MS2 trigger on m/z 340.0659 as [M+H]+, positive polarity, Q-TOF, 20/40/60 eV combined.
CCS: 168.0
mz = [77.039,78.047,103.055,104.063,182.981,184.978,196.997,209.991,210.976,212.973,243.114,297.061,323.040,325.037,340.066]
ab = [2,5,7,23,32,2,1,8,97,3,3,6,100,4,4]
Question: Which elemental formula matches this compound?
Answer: C14H18BrN3O2
Question: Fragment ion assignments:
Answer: 323.040 C14H16BrN2O2+, 210.976 C9H8BrO+, 209.991 C9H9BrN+, 182.981 C8H8Br+, 104.063 C8H8+
Question: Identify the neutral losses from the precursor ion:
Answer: H3N (ammonia) to 323.040
Question: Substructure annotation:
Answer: amide; urea; benzene ring; pyrrolidine; aryl bromide
Question: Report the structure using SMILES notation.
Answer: Cc1cc(C)c(Br)c(C(=O)NC2CCN(C(N)=O)C2)c1
